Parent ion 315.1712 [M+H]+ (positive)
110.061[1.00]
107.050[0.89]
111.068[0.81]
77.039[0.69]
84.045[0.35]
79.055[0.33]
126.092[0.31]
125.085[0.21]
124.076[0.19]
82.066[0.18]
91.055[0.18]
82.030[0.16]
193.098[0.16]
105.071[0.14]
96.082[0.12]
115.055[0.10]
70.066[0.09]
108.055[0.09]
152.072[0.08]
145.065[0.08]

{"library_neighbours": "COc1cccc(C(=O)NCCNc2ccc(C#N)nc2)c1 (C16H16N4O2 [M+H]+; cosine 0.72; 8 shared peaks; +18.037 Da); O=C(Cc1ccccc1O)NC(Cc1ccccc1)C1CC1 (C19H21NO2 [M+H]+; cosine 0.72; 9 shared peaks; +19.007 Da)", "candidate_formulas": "C15H29ClF2S (-2.3 ppm), C18H22N2O3 (+2.8 ppm), C13H20F2N6O (-8.7 ppm), C15H23F5O (-9.5 ppm); 35 CHNOPSFCl formulas within 10 ppm", "formula": "C18H22N2O3", "fragments": "111.068 C6H9NO+; 110.061 C6H8NO+; 107.050 C7H7O+", "groups": "amide; benzene ring", "smiles": "Cc1nc(C(C)C)oc1C(=O)N1Cc2ccccc2OC(C)C1", "instrument": "Bruker timsTOF Pro 2", "collision_energy": "60 eV", "ccs": "175.6"}
